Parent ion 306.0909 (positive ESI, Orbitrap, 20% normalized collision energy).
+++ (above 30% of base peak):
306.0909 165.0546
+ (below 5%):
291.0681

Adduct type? [M+H]+. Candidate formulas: C14H15N3O3S (+0.7 ppm), C14H12F5NO (-0.9 ppm), C11H19ClF3NOS (+2.7 ppm), C17H11F4N (+2.8 ppm), C9H15F4N3O2S (+5.0 ppm); 29 CHNOPSFCl formulas within 5 ppm. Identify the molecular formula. C14H15N3O3S. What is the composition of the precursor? C14H16N3O3S+. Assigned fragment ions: 165.0546 C9H9O3+. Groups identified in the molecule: amide, methoxy, benzene ring. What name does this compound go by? N-(5-cyclopropyl-1,3,4-thiadiazol-2-yl)-2,3-dimethoxybenzamide. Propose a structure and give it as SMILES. COc1cccc(C(=O)Nc2nnc(C3CC3)s2)c1OC.
